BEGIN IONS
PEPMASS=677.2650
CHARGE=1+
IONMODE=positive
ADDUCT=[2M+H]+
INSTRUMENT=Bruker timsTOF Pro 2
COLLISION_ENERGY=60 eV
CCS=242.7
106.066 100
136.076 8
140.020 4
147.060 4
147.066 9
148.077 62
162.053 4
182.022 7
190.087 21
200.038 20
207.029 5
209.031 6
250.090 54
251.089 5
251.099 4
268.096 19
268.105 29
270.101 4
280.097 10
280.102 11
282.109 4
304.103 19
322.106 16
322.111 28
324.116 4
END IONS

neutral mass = 338.1300
formula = C16H22N2O4S
smiles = c1(N(CCC(N)=O)C(=O)CS(=O)(=O)C2CCCC2)ccccc1
